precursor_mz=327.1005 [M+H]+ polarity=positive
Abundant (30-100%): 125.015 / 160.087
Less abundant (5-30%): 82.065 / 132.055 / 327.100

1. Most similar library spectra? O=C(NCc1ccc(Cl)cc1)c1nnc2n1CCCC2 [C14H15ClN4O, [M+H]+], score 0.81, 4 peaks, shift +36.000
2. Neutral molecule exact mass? 326.0934
3. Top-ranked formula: C17H15ClN4O
4. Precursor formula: C17H16ClN4O+
5. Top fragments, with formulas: 160.087 C9H10N3+; 132.055 C7H6N3+; 125.015 C7H6Cl+
6. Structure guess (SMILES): O=C(NCc1ccc(Cl)cc1)c1ccc2nc(C3CC3)cn2n1
7. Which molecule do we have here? N-[(4-chlorophenyl)methyl]-2-cyclopropylimidazo[1,2-b]pyridazine-6-carboxamide
8. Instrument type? Orbitrap ID-X
9. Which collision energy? 45% (normalized)
